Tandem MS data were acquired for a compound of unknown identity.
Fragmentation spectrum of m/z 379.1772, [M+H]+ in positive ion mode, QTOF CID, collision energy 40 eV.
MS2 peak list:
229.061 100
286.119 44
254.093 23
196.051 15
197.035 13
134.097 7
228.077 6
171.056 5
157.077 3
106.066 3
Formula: C21H22N4O3
Name: methyl 1-phenyl-5-{[1-(phenylamino)propan-2-yl]carbamoyl}-1H-pyrazole-3-carboxylate
Smiles: c1c(C(=O)OC)nn(-c2ccccc2)c1C(=O)NC(C)CNc1ccccc1
